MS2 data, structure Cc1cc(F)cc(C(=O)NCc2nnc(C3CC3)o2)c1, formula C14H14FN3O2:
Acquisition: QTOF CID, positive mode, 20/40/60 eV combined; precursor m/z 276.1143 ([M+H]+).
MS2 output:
S, above 30% of base peak: 109.045 [C7H6F+],137.041 [C8H6FO+]
M, 5-30%: 83.030,276.115 [C14H15FN3O2+]
W, below 5%: 123.056
